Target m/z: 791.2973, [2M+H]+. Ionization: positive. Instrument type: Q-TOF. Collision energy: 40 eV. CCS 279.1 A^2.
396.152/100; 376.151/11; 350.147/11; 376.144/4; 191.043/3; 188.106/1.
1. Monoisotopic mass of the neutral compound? 395.1457
2. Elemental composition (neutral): C19H20F3N3O3
